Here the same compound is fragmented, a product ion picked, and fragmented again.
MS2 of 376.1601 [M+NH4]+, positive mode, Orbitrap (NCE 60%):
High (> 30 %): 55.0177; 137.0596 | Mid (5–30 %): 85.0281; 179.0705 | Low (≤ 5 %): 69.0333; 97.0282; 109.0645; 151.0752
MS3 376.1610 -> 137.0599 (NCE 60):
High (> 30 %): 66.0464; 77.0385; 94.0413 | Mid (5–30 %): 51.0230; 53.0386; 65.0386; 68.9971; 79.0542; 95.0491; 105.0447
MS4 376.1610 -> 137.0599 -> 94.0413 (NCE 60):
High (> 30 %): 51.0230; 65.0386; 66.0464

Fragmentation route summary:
C16H26NO9+ -(C8H17NO7)-> C8H9O2+ -(C2H3O)-> C6H6O+
FORMULA: C16H22O9
SMILES: c1(OC2OC(CO)C(O)C(O)C2O)cc(OC)ccc1CCC(=O)O
